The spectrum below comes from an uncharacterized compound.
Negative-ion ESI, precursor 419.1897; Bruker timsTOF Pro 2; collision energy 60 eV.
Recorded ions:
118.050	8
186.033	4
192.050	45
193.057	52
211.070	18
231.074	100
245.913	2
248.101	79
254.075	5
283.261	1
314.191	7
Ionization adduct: [M+HCOO]-
If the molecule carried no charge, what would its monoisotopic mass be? 374.1918
Major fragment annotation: 248.101 C13H12F2N3-, 231.074 C13H9F2N2-, 193.057 C10H7F2N2-, 192.050 C10H6F2N2-
Q: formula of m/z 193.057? C10H7F2N2-
For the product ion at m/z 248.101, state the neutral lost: C8H13NO3
Deduce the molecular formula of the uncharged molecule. C20H24F2N4O
How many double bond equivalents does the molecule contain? 10
Write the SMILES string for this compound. CCN(CC1CC1)C(=O)NC1CCc2nc(-c3ccc(F)cc3F)cn2C1
